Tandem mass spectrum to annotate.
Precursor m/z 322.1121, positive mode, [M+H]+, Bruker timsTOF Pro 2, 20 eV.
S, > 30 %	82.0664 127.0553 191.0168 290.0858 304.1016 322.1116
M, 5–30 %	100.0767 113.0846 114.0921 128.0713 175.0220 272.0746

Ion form [M+H]+; neutral M computed as 322.1121 - 1.0073 = 321.1048.
Entry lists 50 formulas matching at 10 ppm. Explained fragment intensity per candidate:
C15H17FN3O2P +1.8 ppm, 96%
C9H19N7O2S2 +2.1 ppm, 96%
C16H19NO4S +4.2 ppm, 100%
Result: C16H19NO4S explains the most MS/MS signal at +4.2 ppm, RDBE 8.
Which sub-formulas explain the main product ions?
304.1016 C16H18NO3S+, loss of water (H2O)
290.0858 C15H16NO3S+, loss of methanol (CH4O)
272.0746 C15H14NO2S+, loss of CH6O2
191.0168 C10H7O2S+, loss of C6H13NO2
127.0553 C10H7+, loss of C6H13NO4S
114.0921 C6H12NO+, loss of C10H8O3S
82.0664 C5H8N+, loss of C11H12O4S
Product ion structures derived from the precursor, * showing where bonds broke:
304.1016 *CC1CC(OC)CN1S(=O)(=O)c1ccc2ccccc2c1
272.0746 *CC1CC(*)CN1S(=O)(=O)c1ccc2ccccc2c1
191.0168 *S(=O)(=O)c1ccc2ccccc2c1
127.0553 *c1ccc2ccccc2c1
The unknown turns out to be [(2S,4R)-4-methoxy-1-(naphthalene-2-sulfonyl)pyrrolidin-2-yl]methanol; its formula is C16H19NO4S and its SMILES is N1(S(=O)(=O)c2ccc3ccccc3c2)CC(OC)CC1CO.
